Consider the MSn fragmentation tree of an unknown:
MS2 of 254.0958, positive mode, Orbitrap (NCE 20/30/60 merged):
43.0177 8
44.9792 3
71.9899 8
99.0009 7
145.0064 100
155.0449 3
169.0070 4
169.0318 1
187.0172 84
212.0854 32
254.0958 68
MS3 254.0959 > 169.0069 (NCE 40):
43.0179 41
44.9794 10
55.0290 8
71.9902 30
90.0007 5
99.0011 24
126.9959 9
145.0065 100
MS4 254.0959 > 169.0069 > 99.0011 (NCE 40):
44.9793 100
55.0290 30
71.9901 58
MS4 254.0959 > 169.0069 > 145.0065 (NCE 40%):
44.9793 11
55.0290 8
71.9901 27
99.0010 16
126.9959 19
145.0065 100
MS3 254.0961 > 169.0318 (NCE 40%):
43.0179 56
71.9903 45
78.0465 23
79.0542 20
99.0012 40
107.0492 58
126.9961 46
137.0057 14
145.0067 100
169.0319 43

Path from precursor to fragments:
C11H16N3O2S+ -(C5H11N)-> C6H5N2O2S+ -(C3H2O2)-> C3H3N2S+
C11H16N3O2S+ -(C5H11N)-> C6H5N2O2S+ -(C2)-> C4H5N2O2S+
Fragmented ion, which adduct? [M+H]+
Molecular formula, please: C11H15N3O2S
Compound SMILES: C(=O)(c1csc(NC(C)=O)n1)N1CCCCC1
